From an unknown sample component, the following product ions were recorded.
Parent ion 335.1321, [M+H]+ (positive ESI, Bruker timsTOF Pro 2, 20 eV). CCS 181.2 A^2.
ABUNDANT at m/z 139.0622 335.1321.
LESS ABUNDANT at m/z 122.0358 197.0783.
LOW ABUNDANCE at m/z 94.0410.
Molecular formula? C16H16F2N4O2
Structure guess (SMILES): Nc1nccnc1C(=O)NC1(c2ccc(F)cc2F)CCOCC1
